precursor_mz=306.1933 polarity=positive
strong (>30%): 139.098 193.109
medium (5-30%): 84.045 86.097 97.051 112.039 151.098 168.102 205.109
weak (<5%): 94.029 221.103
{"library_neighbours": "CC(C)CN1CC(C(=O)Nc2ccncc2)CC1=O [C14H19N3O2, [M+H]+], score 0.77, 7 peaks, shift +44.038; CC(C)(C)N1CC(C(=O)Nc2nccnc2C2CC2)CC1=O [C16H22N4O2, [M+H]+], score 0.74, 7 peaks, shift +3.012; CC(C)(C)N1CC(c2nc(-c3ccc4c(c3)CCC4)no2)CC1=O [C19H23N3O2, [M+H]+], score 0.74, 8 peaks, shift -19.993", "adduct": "[M+H]+", "candidate_formulas": "C15H23N5O2 (+2.8 ppm), C10H23F4N5O (+7.0 ppm), C12H24F5N3 (-9.9 ppm); 11 CHNOPSFCl formulas within 10 ppm", "formula": "C15H23N5O2", "precursor_ion": "C15H24N5O2+", "fragments": "205.109 C10H13N4O+; 193.109 C9H13N4O+; 151.098 C7H11N4+; 139.098 C6H11N4+; 112.039 C5H6NO2+; 97.051 C3H5N4+; 86.097 C5H12N+; 84.045 C4H6NO+", "groups": "amide; lactam", "smiles": "CC(C)CN1CC(C(=O)N2CC(C)Cn3ncnc32)CC1=O", "name": "4-{6-methyl-4H,5H,6H,7H-[1,2,4]triazolo[1,5-a]pyrimidine-4-carbonyl}-1-(2-methylpropyl)pyrrolidin-2-one", "instrument": "Bruker timsTOF Pro 2", "collision_energy": "40 eV", "ccs": "178.5"}
